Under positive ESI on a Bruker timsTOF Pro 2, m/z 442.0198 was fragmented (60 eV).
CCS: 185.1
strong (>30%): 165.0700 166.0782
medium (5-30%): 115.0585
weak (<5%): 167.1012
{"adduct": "[M+Na]+", "neutral_mass": "419.0303", "formula": "C18H18BrN3O2S", "fragments": "166.0782 C13H10+, 165.0700 C13H9+", "name": "N-[(2-bromophenyl)(phenyl)methyl]-N,1-dimethyl-1H-pyrazole-3-sulfonamide", "smiles": "CN(C(c1ccccc1)c1ccccc1Br)S(=O)(=O)c1ccn(C)n1"}
